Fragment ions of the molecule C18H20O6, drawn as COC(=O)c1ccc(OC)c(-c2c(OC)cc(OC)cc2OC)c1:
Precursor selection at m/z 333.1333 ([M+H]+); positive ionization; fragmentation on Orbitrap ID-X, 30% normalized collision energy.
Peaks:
258.088 -- 3 = C15H14O4+; 270.089 -- 8 = C16H14O4+; 286.084 -- 42 = C16H14O5+; 301.107 -- 100 = C17H17O5+; 333.133 -- 6 = C18H21O6+
